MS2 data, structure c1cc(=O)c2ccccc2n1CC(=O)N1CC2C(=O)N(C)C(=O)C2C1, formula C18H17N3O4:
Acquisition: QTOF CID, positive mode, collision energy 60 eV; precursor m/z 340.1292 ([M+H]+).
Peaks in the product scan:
68.051:52[C4H6N+] 96.045:140[C5H6NO+] 103.055:69 110.061:80[C6H8NO+] 126.056:53[C6H8NO2+] 130.066:665[C9H8N+] 131.050:59 146.061:54[C9H8NO+] 158.061:344[C10H8NO+] 159.068:447[C10H9NO+] 167.082:999[C8H11N2O2+] 186.055:51[C11H8NO2+]
CCS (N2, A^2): 176.6
